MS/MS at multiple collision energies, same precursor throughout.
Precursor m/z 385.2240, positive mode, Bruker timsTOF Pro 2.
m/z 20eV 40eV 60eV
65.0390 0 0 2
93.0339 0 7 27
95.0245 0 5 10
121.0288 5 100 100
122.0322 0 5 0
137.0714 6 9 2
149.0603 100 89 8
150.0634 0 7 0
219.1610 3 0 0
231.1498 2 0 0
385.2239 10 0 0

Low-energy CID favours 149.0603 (C9H9O2+), whereas high-energy CID favours 121.0288 (C7H5O2+).
1. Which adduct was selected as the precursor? [M+H]+
2. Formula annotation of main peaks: 149.0603 C9H9O2+, 121.0288 C7H5O2+, 93.0339 C6H5O+
3. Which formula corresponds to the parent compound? C21H28N4O3
4. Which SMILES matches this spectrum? CCCn1cc(C(=O)NC2CCN(C(=O)c3ccc(OCC)cc3)CC2)cn1
